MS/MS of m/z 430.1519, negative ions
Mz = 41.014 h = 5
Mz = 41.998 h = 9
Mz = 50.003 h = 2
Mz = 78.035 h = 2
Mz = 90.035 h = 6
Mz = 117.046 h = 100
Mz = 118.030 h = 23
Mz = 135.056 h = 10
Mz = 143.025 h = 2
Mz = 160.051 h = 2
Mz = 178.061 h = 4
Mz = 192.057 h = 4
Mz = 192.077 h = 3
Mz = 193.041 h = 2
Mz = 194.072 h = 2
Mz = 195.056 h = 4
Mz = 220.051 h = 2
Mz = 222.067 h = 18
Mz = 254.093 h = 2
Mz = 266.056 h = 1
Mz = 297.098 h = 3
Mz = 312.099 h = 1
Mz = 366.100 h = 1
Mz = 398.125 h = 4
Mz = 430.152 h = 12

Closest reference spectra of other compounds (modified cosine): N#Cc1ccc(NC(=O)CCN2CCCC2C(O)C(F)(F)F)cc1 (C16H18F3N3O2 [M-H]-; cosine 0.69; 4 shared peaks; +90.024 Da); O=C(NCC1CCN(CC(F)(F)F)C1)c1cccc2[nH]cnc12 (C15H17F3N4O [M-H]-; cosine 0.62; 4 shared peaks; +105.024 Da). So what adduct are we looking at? [M-H]-. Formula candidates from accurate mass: C23H21N5O4 (-0.4 ppm), C11H27ClF4N7O2P (+0.8 ppm), C16H27ClN7O3P (-2.3 ppm), C17H27Cl2N7O2 (-2.7 ppm), C17H26ClN5O6 (+4.7 ppm); 82 CHNOPSFCl formulas within 5 ppm. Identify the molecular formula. C23H21N5O4. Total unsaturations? 16. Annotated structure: COc1ccccc1C=NNC(=O)c1cccc(C(=O)NN=Cc2ccccc2OC)n1. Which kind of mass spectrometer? Orbitrap ID-X, MSn scans merged into one pseudo-MS2. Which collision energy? stepped or merged NCE 20/30/40/60.
